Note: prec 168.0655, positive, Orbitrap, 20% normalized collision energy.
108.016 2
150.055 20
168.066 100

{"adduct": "[M+H]+", "formula": "C8H9NO3", "fragments": "150.055 C8H8NO2+", "smiles": "CCc1c[nH]c(=O)c(C(=O)O)c1"}
